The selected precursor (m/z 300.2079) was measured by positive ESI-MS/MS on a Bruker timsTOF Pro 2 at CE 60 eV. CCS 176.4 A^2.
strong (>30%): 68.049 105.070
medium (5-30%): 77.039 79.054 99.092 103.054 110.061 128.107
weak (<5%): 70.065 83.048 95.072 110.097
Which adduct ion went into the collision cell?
[M+H]+
Give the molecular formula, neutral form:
C18H25N3O
Name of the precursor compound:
1-[(3,5-dimethyl-1,2-oxazol-4-yl)methyl]-4-(2-phenylethyl)piperazine
SMILES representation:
Cc1noc(C)c1CN1CCN(CCc2ccccc2)CC1
